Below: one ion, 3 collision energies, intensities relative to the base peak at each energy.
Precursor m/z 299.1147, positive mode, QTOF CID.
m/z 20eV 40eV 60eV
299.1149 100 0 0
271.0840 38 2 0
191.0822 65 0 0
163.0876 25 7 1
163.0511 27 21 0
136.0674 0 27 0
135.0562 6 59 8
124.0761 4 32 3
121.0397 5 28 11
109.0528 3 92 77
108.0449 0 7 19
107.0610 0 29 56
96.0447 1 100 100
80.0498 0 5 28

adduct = [M+H]+
formula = C15H14N4O3
smiles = O=c1cc(C2CCC2)ncn1Cc1nc(-c2ccco2)no1
